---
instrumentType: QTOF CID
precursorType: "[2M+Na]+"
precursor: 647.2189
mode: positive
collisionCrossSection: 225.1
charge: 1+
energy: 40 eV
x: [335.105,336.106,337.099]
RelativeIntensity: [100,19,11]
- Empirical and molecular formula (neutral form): C14H20N2O4S
- Any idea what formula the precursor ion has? C28H40N4NaO8S2+
